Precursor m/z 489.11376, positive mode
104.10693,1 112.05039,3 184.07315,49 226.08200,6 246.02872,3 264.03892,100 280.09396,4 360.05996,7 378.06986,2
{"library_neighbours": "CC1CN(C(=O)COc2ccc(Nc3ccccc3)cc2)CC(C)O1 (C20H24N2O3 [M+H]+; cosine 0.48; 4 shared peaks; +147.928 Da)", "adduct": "[M]+", "formula": "C14H27N4O11P2+", "precursor_ion": "C14H27N4O11P2+", "fragments": "360.05996 C10H20NO9P2+; 264.03892 C5H16NO7P2+; 226.08200 C9H12N3O4+; 184.07315 C5H15NO4P+", "groups": "alcohol, quaternary ammonium, phosphate, pyrimidine", "name": "CDP-choline", "smiles": "C[N+](C)(C)CCOP(=O)(O)OP(=O)(O)OCC1OC(n2ccc(N)nc2=O)C(O)C1O", "instrument": "Orbitrap ID-X", "collision_energy": "30% (normalized)"}
